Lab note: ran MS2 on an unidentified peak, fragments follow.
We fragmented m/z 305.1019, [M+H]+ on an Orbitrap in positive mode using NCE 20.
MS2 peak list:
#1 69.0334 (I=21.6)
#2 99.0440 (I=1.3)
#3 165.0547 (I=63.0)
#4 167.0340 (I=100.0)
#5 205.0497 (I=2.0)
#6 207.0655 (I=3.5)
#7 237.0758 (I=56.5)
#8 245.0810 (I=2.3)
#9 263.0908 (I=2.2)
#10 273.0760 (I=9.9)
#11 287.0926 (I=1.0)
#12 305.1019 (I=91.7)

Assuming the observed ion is [M+H]+, M is 305.1019 - 1.0073 = 304.0946 Da.
Against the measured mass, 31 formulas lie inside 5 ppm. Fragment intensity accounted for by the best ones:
C16H16O6 -0.2 ppm, 99%
C14H18F2O3S +0.5 ppm, 100%
C10H17N4O5P +3.2 ppm, 96%
C9H13FN6O5 +4.9 ppm, 96%
Result: C16H16O6 (-0.2 ppm, RDBE 9). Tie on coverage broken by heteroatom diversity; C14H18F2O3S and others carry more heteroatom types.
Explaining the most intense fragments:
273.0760 C15H13O5+, loss of methanol (CH4O)
237.0758 C12H13O5+, loss of C4H4O
207.0655 C11H11O4+, loss of C5H6O2
167.0340 C8H7O4+, loss of C8H10O2
165.0547 C9H9O3+, loss of C7H8O3
69.0334 C4H5O+, loss of C12H12O5
Likely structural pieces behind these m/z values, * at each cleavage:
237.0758 *C=C(OC)C1(*)Oc2cc(OC)cc(O)c2C1=O
207.0655 *C(C)C1(*)Oc2cc(OC)cc(O)c2C1=O
167.0340 *Oc1cc(OC)cc(O)c1C(*)=O
165.0547 *C(=O)C1(*)C(OC)=CC(=O)CC1C
What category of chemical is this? Organoheterocyclic compounds / Benzofurans
The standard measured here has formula C16H16O6 and structure COC1=CC(=O)CC(C)C12Oc1cc(OC)cc(O)c1C2=O.
